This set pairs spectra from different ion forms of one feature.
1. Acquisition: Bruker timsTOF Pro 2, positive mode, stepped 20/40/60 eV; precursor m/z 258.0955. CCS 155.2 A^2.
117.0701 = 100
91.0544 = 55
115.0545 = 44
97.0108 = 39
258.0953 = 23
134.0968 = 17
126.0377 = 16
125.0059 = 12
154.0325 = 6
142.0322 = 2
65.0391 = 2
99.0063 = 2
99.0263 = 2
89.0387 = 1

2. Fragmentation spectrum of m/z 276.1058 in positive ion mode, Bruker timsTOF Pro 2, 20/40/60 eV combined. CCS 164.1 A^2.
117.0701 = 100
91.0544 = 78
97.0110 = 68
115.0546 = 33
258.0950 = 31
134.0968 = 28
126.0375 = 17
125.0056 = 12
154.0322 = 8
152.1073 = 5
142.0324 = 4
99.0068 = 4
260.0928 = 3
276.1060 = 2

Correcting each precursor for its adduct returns 275.0988 from 258.0955 as [M+H-H2O]+; 275.0985 from 276.1058 as [M+H]+.
Q: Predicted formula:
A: C15H17NO2S
Q: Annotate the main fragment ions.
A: from the [M+H]+ precursor, 258.0950 C15H16NOS+; 117.0701 C9H9+; 115.0546 C9H7+; 97.0110 C5H5S+; 91.0544 C7H7+
Q: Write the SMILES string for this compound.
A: C(c1ccccc1)C(O)CNC(=O)Cc1cccs1
